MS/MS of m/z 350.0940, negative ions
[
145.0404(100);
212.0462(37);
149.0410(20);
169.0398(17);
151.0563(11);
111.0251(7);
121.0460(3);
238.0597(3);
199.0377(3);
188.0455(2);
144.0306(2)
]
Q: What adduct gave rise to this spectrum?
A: [M-H]-
Q: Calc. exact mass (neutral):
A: 351.1019
Q: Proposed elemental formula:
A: C19H14FN3O3
Q: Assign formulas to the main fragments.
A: 151.0563 C9H8FO-, 149.0410 C9H6FO-, 145.0404 C8H5N2O-, 121.0460 C8H6F-
Q: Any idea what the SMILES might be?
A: Cc1c(CNC(=O)c2nc3ccccc3c(=O)[nH]2)oc2ccc(F)cc12
Q: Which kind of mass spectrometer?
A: Bruker timsTOF Pro 2
Q: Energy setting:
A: 40 eV
Q: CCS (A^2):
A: 263.7
